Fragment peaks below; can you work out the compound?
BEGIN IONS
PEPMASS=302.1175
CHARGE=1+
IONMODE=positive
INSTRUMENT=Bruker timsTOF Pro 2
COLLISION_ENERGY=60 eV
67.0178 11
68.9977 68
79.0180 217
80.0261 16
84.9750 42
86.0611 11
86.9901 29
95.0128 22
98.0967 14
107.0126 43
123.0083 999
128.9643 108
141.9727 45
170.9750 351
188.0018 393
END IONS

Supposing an [M+H]+ ion, M works out to 302.1175 - 1.0073 = 301.1102 Da.
Accurate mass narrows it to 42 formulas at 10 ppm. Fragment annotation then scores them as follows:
C11H17FN5O2P -0.6 ppm, 92%
C12H17ClFN5O -1.1 ppm, 90%
C12H19N3O4S +2.0 ppm, 100%
C10H21F2N3OS2 +2.7 ppm, 83%
The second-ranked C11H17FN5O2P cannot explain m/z 128.9643, whereas C12H19N3O4S assigns it as C4HO3S+.
C12H19N3O4S accounts for the largest share of fragment intensity and is selected (+2.0 ppm, RDBE 5).
Going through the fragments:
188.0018 C6H6NO4S+, loss of C6H14N2
170.9750 C6H3O4S+, loss of C6H17N3
128.9643 C4HO3S+, loss of C8H19N3O
107.0126 C6H3O2+, loss of C6H17N3O2S
79.0180 C5H3O+, loss of C7H17N3O3S
Here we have 5-(3,5-dimethylpiperazine-1-carbonyl)-2-methylfuran-3-sulfonamide, C12H19N3O4S, whose SMILES is C1C(C)NC(C)CN1C(=O)c1cc(S(N)(=O)=O)c(C)o1.
